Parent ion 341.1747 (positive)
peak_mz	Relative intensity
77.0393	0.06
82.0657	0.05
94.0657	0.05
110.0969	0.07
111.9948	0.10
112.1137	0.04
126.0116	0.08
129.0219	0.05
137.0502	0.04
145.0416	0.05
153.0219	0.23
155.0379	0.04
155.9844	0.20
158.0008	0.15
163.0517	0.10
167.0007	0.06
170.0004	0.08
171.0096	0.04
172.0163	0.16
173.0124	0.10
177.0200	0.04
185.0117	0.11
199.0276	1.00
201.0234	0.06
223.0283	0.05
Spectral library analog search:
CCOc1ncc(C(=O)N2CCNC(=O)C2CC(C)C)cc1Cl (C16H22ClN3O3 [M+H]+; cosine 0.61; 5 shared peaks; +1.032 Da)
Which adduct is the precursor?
[M+H]+
Molecular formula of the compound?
C16H25ClN4O2
Groups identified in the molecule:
carboxylic acid; tertiary amine; pyridine; pyrrolidine; aryl chloride
Best-matching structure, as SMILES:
CN(C)CC1CN(c2ncc(C(=O)O)cc2Cl)CC1CN(C)C
Which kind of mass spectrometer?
Bruker timsTOF Pro 2
Energy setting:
60 eV
CCS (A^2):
187.1
